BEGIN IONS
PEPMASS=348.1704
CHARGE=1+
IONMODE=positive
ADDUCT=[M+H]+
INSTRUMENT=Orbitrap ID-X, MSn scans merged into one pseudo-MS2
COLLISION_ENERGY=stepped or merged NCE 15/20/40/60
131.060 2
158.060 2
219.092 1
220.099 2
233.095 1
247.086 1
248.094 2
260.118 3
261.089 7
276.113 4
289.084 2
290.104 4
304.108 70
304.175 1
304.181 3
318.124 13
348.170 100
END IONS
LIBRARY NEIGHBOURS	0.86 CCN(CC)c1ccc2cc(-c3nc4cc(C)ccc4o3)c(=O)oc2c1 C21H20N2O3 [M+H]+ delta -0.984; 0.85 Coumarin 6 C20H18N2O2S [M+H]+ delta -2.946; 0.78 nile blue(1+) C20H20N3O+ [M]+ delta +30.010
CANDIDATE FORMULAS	C21H21N3O2 (-0.7 ppm), C14H26F4NO2P (-1.7 ppm), C10H26FN5O5S (-2.1 ppm), C15H26ClF4NO (-2.3 ppm), C18H22FN3O3 (-4.0 ppm); 23 CHNOPSFCl formulas within 5 ppm
FORMULA	C21H21N3O2
FRAGMENTS	318.124 C19H16N3O2+, 304.108 C18H14N3O2+, 276.113 C17H14N3O+, 260.118 C17H14N3+
CLASS	Phenylpropanoids and polyketides > Coumarins and derivatives
GROUPS	aniline nitrogen, benzene ring, imidazole
NAME	Coumarin 30
SMILES	CCN(CC)c1ccc2cc(-c3nc4ccccc4n3C)c(=O)oc2c1
